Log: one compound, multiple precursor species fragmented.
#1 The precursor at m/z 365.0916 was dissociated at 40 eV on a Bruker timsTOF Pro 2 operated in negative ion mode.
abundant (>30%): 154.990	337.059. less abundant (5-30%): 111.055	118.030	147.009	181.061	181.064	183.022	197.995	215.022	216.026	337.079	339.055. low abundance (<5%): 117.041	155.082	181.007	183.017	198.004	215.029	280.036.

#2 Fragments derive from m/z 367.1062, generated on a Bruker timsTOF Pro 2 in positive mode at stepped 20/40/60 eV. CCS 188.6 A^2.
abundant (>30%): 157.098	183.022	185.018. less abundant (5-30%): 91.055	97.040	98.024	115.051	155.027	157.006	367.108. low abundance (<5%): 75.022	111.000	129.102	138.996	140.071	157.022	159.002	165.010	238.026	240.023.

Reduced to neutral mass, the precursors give 366.0989 from 365.0916 as [M-H]-; 366.0989 from 367.1062 as [M+H]+.
Assigned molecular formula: C17H19ClN2O5
Which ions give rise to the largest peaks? from the [M+H]+ precursor, 183.022 C9H8ClO2+, 157.098 C7H13N2O2+, 157.006 C7H6ClO2+, 115.051 C4H7N2O2+, 97.040 C4H5N2O+
Elucidated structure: CC(C)N1C(=O)CC(NC(=O)Cc2cc(Cl)c3c(c2)OCCO3)C1=O
